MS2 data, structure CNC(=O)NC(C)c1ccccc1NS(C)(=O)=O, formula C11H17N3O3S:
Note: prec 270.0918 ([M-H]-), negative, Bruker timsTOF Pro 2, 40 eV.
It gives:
strong (>30%): 135.0933 [C8H11N2-] 213.0706 [C9H13N2O2S-]
medium (5-30%): 63.9634 [O2S-] 76.9711 [CHO2S-] 78.9867 [CH3O2S-] 92.0509 [C6H6N-] 134.0846 [C8H10N2-] 198.0481 [C8H10N2O2S-]
weak (<5%): 119.0624
Collision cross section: 160.1
